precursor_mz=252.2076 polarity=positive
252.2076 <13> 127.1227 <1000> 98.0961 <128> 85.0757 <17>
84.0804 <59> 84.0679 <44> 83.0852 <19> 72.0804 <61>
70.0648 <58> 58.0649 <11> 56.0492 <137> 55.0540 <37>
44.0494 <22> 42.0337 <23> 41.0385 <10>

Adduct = [M+H]+
Candidate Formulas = C14H25N3O (+2.2 ppm), C11H26FN3O2 (-2.3 ppm)
Formula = C14H25N3O
Fragments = 127.1227 C7H15N2+; 98.0961 C6H12N+; 56.0492 C3H6N+
Smiles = O=C(NC1CCCCC1)N1CCN(C2CC2)CC1
Instrument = Orbitrap ID-X
Collision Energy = stepped or merged NCE 15/20/60
